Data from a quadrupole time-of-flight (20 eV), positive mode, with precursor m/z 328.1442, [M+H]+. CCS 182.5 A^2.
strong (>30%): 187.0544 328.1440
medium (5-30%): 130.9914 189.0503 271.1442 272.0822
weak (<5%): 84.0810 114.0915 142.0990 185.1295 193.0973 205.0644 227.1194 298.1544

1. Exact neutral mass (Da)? 327.1365
2. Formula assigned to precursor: C13H22N5O3S+
3. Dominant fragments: 272.0822 C9H14N5O3S+, 187.0544 C7H11N2O2S+, 130.9914 C3H3N2O2S+
4. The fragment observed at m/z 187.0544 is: C7H11N2O2S+
5. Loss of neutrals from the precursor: C4H8 (butene) to 272.0822
6. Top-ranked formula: C13H21N5O3S
7. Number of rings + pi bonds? 6
8. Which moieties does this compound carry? aniline nitrogen; sulfonamide; imidazole
9. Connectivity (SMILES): CCC(C)n1cnc(S(=O)(=O)Nc2noc(C(C)(C)C)n2)c1
